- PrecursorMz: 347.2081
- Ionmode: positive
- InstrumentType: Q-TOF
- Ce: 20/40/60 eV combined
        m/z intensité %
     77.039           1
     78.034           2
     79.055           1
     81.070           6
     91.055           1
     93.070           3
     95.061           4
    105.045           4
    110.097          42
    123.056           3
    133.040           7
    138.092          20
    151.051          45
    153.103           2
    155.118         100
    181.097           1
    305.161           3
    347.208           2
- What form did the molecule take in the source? [M+H]+
- What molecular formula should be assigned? C18H26N4O3
- Structure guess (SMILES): Cc1cnc(OC(C)C)c(NC(=O)N2CC3CCCC3(C(N)=O)C2)c1
